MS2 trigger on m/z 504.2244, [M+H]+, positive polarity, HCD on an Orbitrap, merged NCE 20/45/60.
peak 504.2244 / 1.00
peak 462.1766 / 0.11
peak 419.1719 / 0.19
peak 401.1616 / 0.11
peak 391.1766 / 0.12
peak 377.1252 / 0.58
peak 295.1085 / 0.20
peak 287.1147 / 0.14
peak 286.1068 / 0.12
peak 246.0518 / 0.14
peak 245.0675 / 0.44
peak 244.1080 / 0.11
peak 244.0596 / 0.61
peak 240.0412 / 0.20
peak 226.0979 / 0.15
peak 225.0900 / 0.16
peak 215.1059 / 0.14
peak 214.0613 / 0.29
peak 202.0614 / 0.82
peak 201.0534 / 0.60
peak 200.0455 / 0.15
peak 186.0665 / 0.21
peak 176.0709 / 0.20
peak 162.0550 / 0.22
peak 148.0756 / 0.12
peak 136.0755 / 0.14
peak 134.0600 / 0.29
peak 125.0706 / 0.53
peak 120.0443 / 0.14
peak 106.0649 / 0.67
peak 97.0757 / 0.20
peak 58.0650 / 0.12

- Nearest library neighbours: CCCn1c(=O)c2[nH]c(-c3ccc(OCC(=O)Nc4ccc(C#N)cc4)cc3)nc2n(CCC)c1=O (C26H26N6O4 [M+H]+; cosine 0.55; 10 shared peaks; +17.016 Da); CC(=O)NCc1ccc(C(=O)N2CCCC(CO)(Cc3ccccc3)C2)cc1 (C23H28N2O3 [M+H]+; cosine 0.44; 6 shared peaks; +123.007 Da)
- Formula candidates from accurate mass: C27H29N5O5 (+0.5 ppm), C16H35Cl2F4N7O2 (+1.2 ppm), C22H38ClF3NO4P (-1.6 ppm), C21H40Cl2FN3O3S (+3.9 ppm); 124 CHNOPSFCl formulas within 5 ppm
- Elemental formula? C27H29N5O5
- Assign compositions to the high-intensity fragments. 287.1147 C14H15N4O3+; 202.0614 C10H8N3O2+; 200.0455 C10H6N3O2+; 176.0709 C10H10NO2+; 162.0550 C9H8NO2+; 134.0600 C8H8NO+; 120.0443 C7H6NO+; 106.0649 C7H8N+
- What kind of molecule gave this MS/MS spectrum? Organooxygen compounds / Carbonyl compounds
- SMILES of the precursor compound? CCCn1c(=O)c2[nH]c(-c3ccc(OCC(=O)Nc4ccc(C(C)=O)cc4)cc3)nc2n(CCC)c1=O
